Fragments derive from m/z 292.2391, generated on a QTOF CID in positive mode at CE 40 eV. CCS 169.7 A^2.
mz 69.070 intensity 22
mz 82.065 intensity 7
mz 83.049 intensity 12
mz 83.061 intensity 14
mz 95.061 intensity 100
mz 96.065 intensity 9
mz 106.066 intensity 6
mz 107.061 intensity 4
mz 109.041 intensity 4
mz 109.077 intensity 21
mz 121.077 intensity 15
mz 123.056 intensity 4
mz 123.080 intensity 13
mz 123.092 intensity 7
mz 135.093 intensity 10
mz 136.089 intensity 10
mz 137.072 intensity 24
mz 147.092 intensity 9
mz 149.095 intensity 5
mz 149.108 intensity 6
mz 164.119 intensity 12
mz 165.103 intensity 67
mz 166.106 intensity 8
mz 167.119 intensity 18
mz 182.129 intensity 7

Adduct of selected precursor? [M+H]+. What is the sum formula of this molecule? C17H29N3O. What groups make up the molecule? secondary amine, pyrazole, prenyl. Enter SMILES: CC(C)=CCCC(C)NC1CCCOC1c1cnn(C)c1. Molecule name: (2R,3S)-2-(1-methyl-1H-pyrazol-4-yl)-N-(6-methylhept-5-en-2-yl)oxan-3-amine.
